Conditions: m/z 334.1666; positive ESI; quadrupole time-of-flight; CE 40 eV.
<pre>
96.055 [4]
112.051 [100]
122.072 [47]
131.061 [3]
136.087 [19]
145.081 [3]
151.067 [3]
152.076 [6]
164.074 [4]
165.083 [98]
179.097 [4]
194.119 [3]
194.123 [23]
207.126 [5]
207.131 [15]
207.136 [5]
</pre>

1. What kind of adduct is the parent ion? [M+H]+
2. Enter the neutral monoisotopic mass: 333.1601
3. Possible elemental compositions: C16H20FN5O2 (-2.3 ppm), C8H22ClF2N9O (-3.2 ppm), C9H25F2N7S2 (+3.7 ppm), C15H25ClFN3O2 (-7.8 ppm); 37 CHNOPSFCl formulas within 10 ppm
4. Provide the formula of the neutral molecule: C16H20FN5O2
5. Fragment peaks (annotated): 207.131 C12H16FN2+; 194.123 C11H15FN2+; 165.083 C9H10FN2+; 152.076 C8H9FN2+; 112.051 C4H6N3O+
6. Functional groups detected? amide; aniline nitrogen; benzene ring; aryl fluoride
7. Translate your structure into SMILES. CCCN1CCN(C(=O)Cn2ncn(C)c2=O)c2cc(F)ccc21
